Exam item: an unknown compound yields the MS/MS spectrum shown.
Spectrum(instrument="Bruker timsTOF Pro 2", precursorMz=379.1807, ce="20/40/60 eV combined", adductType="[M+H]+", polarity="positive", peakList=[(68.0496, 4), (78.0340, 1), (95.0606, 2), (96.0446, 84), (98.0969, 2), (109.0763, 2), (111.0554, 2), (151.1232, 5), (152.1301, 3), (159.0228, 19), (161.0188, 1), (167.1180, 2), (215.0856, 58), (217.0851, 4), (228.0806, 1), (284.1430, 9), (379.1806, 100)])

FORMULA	C18H26N4O3S
SMILES	Cc1nn(CC(C)C)c(C)c1S(=O)(=O)N1CCC(Oc2cccnc2)C1
